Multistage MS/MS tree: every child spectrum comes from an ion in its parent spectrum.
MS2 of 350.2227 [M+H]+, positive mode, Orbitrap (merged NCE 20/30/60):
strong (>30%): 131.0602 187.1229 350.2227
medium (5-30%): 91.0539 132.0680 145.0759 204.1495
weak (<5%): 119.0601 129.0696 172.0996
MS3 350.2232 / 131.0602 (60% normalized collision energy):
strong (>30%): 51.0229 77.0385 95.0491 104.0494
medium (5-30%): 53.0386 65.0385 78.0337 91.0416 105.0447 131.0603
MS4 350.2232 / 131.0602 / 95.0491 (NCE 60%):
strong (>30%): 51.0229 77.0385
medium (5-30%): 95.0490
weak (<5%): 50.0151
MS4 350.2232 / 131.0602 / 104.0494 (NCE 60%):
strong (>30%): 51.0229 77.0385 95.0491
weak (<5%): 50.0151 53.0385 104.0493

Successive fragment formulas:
C22H28N3O+, minus C14H21NO gives C8H7N2+, minus CHN gives C7H6N+
1. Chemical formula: C22H27N3O
2. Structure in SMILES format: CC(C)CC(NC(=O)CCCc1ccccc1)c1nc2ccccc2[nH]1
